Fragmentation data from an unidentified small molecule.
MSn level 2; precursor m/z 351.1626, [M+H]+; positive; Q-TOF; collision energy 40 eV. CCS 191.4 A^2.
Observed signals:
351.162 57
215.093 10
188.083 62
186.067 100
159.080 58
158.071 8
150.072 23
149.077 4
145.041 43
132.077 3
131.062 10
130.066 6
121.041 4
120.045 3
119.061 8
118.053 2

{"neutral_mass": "350.1543", "fragments": "215.093 C11H11N4O+; 188.083 C10H10N3O+; 186.067 C10H8N3O+; 159.080 C11H11O+; 158.071 C9H8N3+; 150.072 C9H9FN+; 145.041 C8H5N2O+; 121.041 C6H5N2O+", "formula": "C20H19FN4O", "rdbe": "13", "smiles": "Cc1c(C(=O)N2CCc3cccc(F)c3C2C)cnn1-c1ccncc1"}
